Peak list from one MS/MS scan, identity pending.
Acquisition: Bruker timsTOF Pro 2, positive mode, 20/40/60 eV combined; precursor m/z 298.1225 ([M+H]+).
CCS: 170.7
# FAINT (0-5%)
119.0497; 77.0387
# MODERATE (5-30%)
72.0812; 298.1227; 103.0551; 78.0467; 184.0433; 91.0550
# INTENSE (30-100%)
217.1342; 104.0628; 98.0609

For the [M+H]+ case the neutral comes to 298.1225 - 1.0073 = 297.1152 Da.
There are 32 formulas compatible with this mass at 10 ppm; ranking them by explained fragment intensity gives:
C13H19N3O3S +1.7 ppm, 100%
C13H17ClFN5 -1.4 ppm, 97%
C11H16FN7S -6.6 ppm, 97%
The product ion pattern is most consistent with C13H19N3O3S (mass error +1.7 ppm, RDBE 6).
Taking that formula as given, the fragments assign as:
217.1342 C13H17N2O+, loss of H3NO2S
184.0433 C8H10NO2S+, loss of C5H10N2O
104.0628 C8H8+, loss of C5H12N3O3S
103.0551 C8H7+, loss of C5H13N3O3S
98.0609 C5H8NO+, loss of C8H12N2O2S
78.0467 C6H6+, loss of C7H14N3O3S
72.0812 C4H10N+, loss of C9H10N2O3S
Spectrum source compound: C1CCCN1C(=O)NCc1ccc(CS(N)(=O)=O)cc1, C13H19N3O3S.
